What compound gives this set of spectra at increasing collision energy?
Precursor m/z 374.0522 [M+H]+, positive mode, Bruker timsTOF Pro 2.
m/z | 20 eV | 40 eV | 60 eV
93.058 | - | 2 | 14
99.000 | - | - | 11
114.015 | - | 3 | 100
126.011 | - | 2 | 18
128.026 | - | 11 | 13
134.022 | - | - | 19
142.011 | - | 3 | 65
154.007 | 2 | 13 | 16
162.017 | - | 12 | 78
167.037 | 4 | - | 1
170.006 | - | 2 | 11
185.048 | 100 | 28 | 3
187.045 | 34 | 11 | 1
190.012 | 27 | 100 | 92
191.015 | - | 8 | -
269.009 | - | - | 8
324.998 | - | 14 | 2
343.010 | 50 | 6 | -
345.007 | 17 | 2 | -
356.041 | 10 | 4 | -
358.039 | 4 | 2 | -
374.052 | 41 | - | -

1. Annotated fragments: 343.010 C14H7ClF3N2O3+; 324.998 C14H5ClF3N2O2+; 190.012 C7H3F3NO2+; 162.017 C6H3F3NO+; 134.022 C5H3F3N+; 114.015 C5H2F2N+
2. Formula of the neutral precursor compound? C15H11ClF3N3O3
3. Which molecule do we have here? N-[4-chloro-3-(methylcarbamoyl)phenyl]-2-oxo-6-(trifluoromethyl)-1,2-dihydropyridine-3-carboxamide
4. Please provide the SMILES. CNC(=O)c1cc(NC(=O)c2ccc(C(F)(F)F)[nH]c2=O)ccc1Cl
